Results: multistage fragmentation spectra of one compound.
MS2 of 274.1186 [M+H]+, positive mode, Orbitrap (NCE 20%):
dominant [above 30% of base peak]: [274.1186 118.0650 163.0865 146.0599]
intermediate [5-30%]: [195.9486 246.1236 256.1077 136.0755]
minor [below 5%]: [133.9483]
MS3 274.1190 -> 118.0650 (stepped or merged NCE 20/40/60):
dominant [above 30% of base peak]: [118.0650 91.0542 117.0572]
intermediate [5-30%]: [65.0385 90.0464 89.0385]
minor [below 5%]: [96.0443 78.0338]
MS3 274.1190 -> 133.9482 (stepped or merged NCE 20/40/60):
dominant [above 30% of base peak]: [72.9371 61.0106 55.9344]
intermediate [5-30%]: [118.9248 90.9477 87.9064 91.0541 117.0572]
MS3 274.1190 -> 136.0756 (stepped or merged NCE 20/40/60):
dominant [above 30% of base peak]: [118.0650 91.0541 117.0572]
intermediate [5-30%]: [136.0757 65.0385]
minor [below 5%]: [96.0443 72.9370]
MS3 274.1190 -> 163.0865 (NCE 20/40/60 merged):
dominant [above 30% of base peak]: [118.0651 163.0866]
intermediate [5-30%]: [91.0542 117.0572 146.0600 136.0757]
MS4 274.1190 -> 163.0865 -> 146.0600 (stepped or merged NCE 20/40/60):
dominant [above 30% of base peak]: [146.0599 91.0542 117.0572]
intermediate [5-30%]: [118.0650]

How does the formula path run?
C14H16N3O3+ -(C6H8N2O3)-> C8H8N+
C14H16N3O3+ -(C6H6N2O2)-> C8H10NO+
C14H16N3O3+ -(C5H5NO2)-> C9H11N2O+ -(H3N)-> C9H8NO+
{"formula": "C14H15N3O3", "smiles": "O=C1CCC(NC(=O)C2CCc3cccnc32)C(=O)N1"}
